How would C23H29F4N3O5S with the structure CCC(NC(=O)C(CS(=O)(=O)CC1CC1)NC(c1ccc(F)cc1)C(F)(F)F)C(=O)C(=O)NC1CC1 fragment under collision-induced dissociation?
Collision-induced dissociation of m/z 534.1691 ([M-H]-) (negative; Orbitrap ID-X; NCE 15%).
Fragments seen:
119.017 (100, C4H7O2S-), 195.077 (12), 271.088 (4), 298.070 (13), 326.129 (25), 354.124 (15, C17H16F4N3O-), 374.130 (9), 394.136 (25), 396.132 (26), 414.142 (40), 514.160 (11), 534.166 (30)
